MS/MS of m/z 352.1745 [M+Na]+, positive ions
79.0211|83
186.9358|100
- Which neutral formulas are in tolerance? C17H23N5O2 (+0.3 ppm), C12H26F3N5S (-2.5 ppm), C14H24FN5O3 (-3.2 ppm), C16H27NO6 (+4.4 ppm); 13 CHNOPSFCl formulas within 5 ppm
- Which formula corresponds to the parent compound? C17H23N5O2
- Instrument: Orbitrap ID-X
- CE: 60% (normalized)
